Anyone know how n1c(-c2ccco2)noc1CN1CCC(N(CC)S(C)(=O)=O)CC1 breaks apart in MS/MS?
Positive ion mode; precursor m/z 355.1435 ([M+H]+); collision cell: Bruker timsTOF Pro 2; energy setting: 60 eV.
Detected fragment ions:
strong (>30%): 121.0400 [C6H5N2O+] 139.1236 [C8H15N2+]
medium (5-30%): 70.0660 [C4H8N+] 82.0660 [C5H8N+] 84.0817 [C5H10N+] 93.0452 [C5H5N2+] 94.0658 [C6H8N+] 96.0812 [C6H10N+] 97.0889 [C6H11N+] 98.0970 [C6H12N+] 111.0920 125.1080 [C7H13N2+] 148.0432 [C5H10NO2S+]
weak (<5%): 68.0509 [C4H6N+] 71.0735 [C4H9N+] 80.0504 [C5H6N+] 120.0117 [C3H6NO2S+] 176.0755 [C7H14NO2S+]
CCS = 181.8
